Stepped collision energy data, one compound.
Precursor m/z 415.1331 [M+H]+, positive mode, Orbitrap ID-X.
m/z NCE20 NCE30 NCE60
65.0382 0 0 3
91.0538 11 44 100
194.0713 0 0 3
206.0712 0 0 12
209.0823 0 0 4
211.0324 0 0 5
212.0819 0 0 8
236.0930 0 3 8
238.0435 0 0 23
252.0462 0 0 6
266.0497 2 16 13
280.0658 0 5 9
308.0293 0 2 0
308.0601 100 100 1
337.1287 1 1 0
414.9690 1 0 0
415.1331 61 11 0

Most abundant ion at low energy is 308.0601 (C15H10N5OS+); at high energy it is 91.0538 (C7H7+).
Note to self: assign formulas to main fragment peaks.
308.0601 C15H10N5OS+, 266.0497 C13H8N5S+, 91.0538 C7H7+
Candidate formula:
C22H18N6OS
SMILES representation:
c1ccccc1CNC(=O)CSc1nnc2c3cc(-c4ccccc4)nn3ccn12
Library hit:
N-BENZYL-2-[(9-PHENYLPYRAZOLO[1,5-A][1,2,4]TRIAZOLO[3,4-C]PYRAZIN-3-YL)SULFANYL]ACETAMIDE
